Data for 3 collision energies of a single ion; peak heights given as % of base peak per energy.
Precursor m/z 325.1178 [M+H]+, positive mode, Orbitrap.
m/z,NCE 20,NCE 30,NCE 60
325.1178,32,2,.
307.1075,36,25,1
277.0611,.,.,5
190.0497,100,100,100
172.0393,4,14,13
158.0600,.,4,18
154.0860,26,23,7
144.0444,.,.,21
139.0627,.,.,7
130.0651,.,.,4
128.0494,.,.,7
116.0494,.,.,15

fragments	307.1075 C18H15N2O3+, 172.0393 C10H6NO2+, 154.0860 C8H12NO2+, 144.0444 C9H6NO+, 116.0494 C8H6N+
formula	C18H16N2O4
smiles	COc1ccc(NC(=O)c2c[nH]c3ccccc3c2=O)c(OC)c1
name	N-(2,4-dimethoxyphenyl)-4-hydroxyquinoline-3-carboxamide
